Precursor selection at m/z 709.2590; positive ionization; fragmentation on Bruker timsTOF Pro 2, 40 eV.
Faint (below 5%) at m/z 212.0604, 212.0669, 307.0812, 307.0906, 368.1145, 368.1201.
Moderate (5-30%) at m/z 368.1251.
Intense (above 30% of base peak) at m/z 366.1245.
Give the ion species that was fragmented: [2M+Na]+
Which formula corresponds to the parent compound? C18H21N3O2S
